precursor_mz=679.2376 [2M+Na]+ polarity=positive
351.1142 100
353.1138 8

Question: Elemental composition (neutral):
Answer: C18H20N2O2S
Question: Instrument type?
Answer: Bruker timsTOF Pro 2
Question: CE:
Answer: 40 eV
Question: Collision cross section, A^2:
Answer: 265.1
